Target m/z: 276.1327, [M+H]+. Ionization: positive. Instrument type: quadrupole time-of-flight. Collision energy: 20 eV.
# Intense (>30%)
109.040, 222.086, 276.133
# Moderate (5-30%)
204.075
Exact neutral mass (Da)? 275.1245. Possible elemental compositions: C8H18N7O2P (-1.9 ppm), C12H16F3N3O (+3.2 ppm), C11H21ClF3NO (-3.5 ppm); 17 CHNOPSFCl formulas within 10 ppm. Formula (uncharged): C12H16F3N3O. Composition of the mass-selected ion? C12H17F3N3O+. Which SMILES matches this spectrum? Cn1cc(C(=O)N(CCC(F)(F)F)CC2CC2)cn1.
